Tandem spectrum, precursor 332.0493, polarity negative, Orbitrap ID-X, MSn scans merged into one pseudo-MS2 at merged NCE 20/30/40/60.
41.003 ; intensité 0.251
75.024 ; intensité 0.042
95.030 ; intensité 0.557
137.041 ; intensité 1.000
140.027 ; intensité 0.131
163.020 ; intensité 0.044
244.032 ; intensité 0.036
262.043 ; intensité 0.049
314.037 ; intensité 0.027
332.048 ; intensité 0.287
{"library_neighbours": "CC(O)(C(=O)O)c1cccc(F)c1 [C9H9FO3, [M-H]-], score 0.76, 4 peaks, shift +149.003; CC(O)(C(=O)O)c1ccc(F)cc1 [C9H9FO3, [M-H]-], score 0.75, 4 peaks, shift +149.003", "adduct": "[M-H]-", "formula": "C17H13ClFNO3", "fragments": "137.041 C8H6FO-; 95.030 C6H4F-; 41.003 C2HO-", "smiles": "Cc1ccc(Cl)cc1NC(=O)C(=O)C=C(O)c1ccc(F)cc1", "name": "SEC inhibitor KL-2"}
